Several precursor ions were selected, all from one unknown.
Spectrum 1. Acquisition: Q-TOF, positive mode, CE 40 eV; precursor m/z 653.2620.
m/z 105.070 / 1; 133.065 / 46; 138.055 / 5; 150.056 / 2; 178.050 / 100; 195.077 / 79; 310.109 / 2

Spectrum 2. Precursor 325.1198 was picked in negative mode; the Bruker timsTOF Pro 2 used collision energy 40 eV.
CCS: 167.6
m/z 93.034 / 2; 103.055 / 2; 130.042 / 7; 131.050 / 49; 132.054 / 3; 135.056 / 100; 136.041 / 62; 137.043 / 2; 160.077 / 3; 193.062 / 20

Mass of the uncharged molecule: 326.1274 from 653.2620 as [2M+H]+, 326.1271 from 325.1198 as [M-H]-.
Identify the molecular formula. C18H18N2O4. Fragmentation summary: from the [M-H]- precursor, 193.062 C9H9N2O3-; 160.077 C10H10NO-; 136.041 C7H6NO2-; 131.050 C9H7O-; 130.042 C9H6O-. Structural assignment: NC(=O)c1cccc(OCC(=O)NC2CCc3c(O)cccc32)c1.
